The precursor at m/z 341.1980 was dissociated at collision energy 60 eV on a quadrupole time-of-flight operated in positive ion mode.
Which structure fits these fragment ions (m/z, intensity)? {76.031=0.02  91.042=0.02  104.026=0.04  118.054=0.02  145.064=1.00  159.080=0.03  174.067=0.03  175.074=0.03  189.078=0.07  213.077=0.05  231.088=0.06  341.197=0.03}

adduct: [M+H]+
formula: C19H24N4O2
smiles: O=C(c1ccc(-n2cnnc2)cc1)N1CC(O)CC1C1CCCCC1
